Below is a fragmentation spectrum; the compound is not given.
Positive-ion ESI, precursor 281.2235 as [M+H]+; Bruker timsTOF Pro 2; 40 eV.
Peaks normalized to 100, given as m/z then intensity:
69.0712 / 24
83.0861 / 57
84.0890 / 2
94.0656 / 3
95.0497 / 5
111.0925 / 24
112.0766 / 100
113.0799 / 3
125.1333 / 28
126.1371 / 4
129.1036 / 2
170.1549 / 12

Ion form [M+H]+; neutral M computed as 281.2235 - 1.0073 = 280.2162.
Formula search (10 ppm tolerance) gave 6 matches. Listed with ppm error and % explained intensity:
C9H28N8S +1.6 ppm, 32%
C16H28N2O2 +4.1 ppm, 88%
C11H26F2N6 -8.8 ppm, 32%
C9H25FN8O +9.6 ppm, 33%
C16H28N2O2 explains m/z 170.1549 as C10H20NO+, a fragment for which C9H25FN8O has no subformula.
Taking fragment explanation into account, C16H28N2O2 ranks highest (+4.1 ppm; RDBE 4).
How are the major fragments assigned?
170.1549 C10H20NO+, loss of C6H9NO
125.1333 C9H17+, loss of C7H12N2O2
112.0766 C6H10NO+, loss of C10H19NO
111.0925 C6H11N2+, loss of C10H18O2
95.0497 C6H7O+, loss of C10H22N2O
83.0861 C6H11+, loss of C10H18N2O2
69.0712 C5H9+, loss of C11H20N2O2
Output: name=N-{[1-(carbamoylmethyl)cyclopropyl]methyl}-3,3,5-trimethylcyclohexane-1-carboxamide; formula=C16H28N2O2; smiles=CC1CC(C(=O)NCC2(CC(N)=O)CC2)CC(C)(C)C1
